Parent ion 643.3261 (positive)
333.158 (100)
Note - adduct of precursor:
[2M+Na]+
What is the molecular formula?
C19H22N2O2
MS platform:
Bruker timsTOF Pro 2
Energy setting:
40 eV
CCS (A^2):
262.4
